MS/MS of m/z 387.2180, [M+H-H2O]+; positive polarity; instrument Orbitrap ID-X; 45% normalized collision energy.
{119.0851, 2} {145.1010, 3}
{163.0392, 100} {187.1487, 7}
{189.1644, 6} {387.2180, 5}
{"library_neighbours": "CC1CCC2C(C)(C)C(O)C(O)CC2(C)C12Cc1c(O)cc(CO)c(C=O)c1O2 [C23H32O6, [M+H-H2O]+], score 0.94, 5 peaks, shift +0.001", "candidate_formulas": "C16H32N6O4S (+1.8 ppm), C23H32O6 (+3.5 ppm), C19H36F4S2 (+4.5 ppm); 41 CHNOPSFCl formulas within 5 ppm", "formula": "C23H32O6", "fragments": "189.1644 C14H21+, 187.1487 C14H19+, 163.0392 C9H7O3+, 145.1010 C11H13+", "groups": "carboxylic acid; ester; alcohol", "smiles": "CC=CC=CC=CC(=O)OC1C=C(CO)C(O)(C(=O)O)C2(C)CCCC(C)(C)C12", "name": "Ustusoic acid A", "reported_from": "Aspergillus ustus"}
